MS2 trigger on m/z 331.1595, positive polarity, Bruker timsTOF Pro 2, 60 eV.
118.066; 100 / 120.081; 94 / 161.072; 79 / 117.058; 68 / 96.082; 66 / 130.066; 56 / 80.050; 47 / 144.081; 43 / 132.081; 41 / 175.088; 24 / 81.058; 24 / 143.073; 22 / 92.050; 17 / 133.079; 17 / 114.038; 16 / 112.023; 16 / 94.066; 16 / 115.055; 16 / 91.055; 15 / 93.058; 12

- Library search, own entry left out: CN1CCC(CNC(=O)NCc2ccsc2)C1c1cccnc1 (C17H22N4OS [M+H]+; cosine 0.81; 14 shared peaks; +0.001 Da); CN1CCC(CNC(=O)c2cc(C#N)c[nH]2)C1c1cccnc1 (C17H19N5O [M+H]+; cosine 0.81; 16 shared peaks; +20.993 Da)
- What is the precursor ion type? [M+H]+
- Which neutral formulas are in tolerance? C9H24ClFN8S (+1.5 ppm), C17H22N4OS (+2.4 ppm), C19H23ClN2O (+7.1 ppm), C10H23FN4O7 (-8.6 ppm); 46 CHNOPSFCl formulas within 10 ppm
- Which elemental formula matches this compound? C17H22N4OS
- Determine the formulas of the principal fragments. 161.072 C9H9N2O+; 120.081 C8H10N+; 118.066 C8H8N+; 117.058 C8H7N+; 96.082 C6H10N+
- Which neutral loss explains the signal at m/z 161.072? C8H14N2S
- In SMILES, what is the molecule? Cc1cscc1NC(=O)NCC1CCN(C)C1c1cccnc1
